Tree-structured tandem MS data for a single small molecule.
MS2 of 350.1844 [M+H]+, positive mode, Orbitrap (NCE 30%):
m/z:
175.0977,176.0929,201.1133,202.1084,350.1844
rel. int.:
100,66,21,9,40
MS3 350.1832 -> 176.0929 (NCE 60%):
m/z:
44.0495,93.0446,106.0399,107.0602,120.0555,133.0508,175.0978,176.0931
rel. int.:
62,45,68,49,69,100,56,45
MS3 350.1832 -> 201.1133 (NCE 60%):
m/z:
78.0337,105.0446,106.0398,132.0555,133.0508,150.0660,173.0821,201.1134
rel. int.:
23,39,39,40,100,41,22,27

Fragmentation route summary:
C17H20N9+ -(C9H10N4)-> C8H10N5+
C17H20N9+ -(C6H7N5)-> C11H13N4+
Q: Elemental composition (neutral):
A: C17H19N9
Q: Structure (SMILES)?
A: c1(C)cc2c(N3CCN(c4ncnc5c4ncn5C)CC3)nccn2n1
